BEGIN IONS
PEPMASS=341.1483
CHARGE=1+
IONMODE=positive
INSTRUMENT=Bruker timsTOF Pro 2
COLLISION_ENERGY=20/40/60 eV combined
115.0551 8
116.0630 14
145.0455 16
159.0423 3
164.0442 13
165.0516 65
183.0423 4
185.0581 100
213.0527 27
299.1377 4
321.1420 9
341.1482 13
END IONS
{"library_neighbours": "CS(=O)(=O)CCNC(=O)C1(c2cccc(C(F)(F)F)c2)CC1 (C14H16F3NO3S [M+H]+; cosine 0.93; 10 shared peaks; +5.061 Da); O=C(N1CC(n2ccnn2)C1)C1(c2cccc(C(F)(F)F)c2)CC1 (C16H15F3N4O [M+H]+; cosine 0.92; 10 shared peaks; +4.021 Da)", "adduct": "[M+H]+", "formula": "C17H19F3N2O2", "fragments": "213.0527 C11H8F3O+; 185.0581 C10H8F3+; 165.0516 C10H7F2+", "smiles": "CC(=O)N1CCN(C(=O)C2(c3cccc(C(F)(F)F)c3)CC2)CC1"}
